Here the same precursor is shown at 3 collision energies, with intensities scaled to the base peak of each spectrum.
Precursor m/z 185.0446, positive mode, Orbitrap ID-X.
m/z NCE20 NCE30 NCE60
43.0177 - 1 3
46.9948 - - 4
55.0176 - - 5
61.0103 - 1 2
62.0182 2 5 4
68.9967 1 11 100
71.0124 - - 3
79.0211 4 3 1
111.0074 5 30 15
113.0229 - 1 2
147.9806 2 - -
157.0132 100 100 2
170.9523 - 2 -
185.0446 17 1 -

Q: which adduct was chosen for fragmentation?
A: [M+H]+
Q: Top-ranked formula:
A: C8H8O5
Q: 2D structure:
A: CCOc1cc(C(=O)O)oc(=O)c1
